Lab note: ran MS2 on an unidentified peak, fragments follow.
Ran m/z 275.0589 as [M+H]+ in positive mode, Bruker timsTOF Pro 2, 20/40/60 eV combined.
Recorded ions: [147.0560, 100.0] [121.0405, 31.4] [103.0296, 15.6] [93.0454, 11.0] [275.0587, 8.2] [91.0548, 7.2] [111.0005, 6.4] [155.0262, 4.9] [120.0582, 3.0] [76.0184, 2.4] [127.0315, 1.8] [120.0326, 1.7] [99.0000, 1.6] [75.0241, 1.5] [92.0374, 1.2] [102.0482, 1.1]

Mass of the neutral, [M+H]+ basis: 275.0589 - 1.0073 = 274.0516 Da
Mass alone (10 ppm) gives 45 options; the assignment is C14H11ClN2O2, error +2.6 ppm, RDBE 10.
Main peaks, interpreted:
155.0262 C8H8ClO+, loss of C6H4N2O
147.0560 C8H7N2O+, loss of C6H5ClO
121.0405 C6H5N2O+, loss of C8H7ClO
111.0005 C6H4Cl+, loss of C8H8N2O2
103.0296 C6H3N2+, loss of C8H9ClO2
93.0454 C5H5N2+, loss of C9H7ClO2
91.0548 C7H7+, loss of C7H5ClN2O2
These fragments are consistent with 1-[2-(4-chlorophenoxy)ethyl]-2-oxo-1,2-dihydropyridine-3-carbonitrile, C14H11ClN2O2 (N#Cc1cccn(CCOc2ccc(Cl)cc2)c1=O).
